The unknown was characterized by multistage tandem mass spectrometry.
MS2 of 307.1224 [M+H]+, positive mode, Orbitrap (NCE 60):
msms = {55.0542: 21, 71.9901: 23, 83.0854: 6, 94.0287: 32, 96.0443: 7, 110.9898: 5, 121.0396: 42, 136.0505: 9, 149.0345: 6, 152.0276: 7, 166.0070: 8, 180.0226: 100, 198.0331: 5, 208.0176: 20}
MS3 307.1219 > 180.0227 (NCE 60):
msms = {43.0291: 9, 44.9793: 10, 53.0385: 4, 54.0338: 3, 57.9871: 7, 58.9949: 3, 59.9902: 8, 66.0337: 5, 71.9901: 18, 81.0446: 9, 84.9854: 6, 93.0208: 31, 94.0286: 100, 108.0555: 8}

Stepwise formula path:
C14H19N4O2S+ -(C7H13NO)-> C7H6N3OS+
1. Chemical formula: C14H18N4O2S
2. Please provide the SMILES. NC(=O)CSc1nnc(-c2ccco2)n1C1CCCCC1
